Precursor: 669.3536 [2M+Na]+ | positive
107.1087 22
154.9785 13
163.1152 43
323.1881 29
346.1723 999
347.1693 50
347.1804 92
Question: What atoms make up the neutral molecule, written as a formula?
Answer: C17H23F2N3O
Question: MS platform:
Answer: Bruker timsTOF Pro 2
Question: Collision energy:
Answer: 40 eV
Question: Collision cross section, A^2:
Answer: 255.0
